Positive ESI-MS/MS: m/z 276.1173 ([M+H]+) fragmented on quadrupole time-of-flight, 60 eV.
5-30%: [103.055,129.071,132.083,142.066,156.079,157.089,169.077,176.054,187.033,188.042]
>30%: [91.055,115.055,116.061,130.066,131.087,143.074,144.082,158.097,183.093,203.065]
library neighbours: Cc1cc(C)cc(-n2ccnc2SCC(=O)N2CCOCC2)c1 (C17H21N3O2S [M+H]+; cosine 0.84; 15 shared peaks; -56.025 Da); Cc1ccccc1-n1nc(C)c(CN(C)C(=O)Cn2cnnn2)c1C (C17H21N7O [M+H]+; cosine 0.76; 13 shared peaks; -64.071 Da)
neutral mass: 275.1092
formula: C14H17N3OS
precursor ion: C14H18N3OS+
groups: amide, thioether, benzene ring, imidazole
smiles: CNC(=O)CSc1nccn1-c1cc(C)cc(C)c1
